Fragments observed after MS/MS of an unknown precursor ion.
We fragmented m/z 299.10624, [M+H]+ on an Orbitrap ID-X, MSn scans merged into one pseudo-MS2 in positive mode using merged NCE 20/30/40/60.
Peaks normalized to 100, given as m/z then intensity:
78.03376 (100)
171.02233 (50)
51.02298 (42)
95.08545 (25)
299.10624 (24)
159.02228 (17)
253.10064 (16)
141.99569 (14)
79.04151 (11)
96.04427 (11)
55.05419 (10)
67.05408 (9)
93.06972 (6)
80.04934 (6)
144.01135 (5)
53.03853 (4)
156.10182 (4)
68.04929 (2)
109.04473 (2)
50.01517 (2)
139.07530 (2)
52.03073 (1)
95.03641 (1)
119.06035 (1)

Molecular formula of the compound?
C13H18N2O4S
Proposed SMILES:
O=C(O)C1CCC(CNS(=O)(=O)c2cccnc2)CC1
What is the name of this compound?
(1r,4r)-4-[(pyridine-3-sulfonamido)methyl]cyclohexane-1-carboxylic acid
